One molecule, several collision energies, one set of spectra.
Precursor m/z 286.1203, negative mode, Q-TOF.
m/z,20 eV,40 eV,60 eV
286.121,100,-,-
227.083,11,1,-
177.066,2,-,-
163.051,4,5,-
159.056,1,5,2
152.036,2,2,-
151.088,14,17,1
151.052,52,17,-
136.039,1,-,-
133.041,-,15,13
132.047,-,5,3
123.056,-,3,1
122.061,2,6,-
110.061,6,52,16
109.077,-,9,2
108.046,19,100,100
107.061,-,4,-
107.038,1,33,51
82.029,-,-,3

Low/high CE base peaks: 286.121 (C15H16N3O3-) / 108.046 (C6H6NO-).
Question: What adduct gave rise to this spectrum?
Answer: [M-H]-
Question: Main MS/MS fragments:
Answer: 227.083 C13H11N2O2-, 151.088 C8H11N2O-, 151.052 C7H7N2O2-, 133.041 C7H5N2O-, 110.061 C6H8NO-, 108.046 C6H6NO-, 107.038 C6H5NO-
Question: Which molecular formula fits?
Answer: C15H17N3O3
Question: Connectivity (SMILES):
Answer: Cc1cc(C2CCCN2C(=O)c2cncc(C)c2O)on1
Question: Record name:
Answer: 3-methyl-5-[2-(3-methyl-1,2-oxazol-5-yl)pyrrolidine-1-carbonyl]pyridin-4-ol
